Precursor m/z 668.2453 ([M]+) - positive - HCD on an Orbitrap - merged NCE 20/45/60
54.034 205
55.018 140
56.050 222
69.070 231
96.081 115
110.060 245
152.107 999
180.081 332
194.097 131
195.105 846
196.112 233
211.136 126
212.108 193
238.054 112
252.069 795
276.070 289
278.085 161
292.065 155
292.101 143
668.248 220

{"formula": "C34H42N3O7S2+", "fragments": "276.070 C14H14NO3S+, 252.069 C12H14NO3S+, 212.108 C14H14NO+, 152.107 C9H14NO+, 110.060 C6H8NO+, 69.070 C5H9+, 56.050 C3H6N+, 54.034 C3H4N+", "name": "Cy3-YNE", "smiles": "c12ccc(S(=O)(=O)O)cc1C(C)(C)C(C=CC=C1N(CC)c3ccc(S(=O)(=O)O)cc3C1(C)C)=[N+]2CCCCCC(=O)NCC#C"}
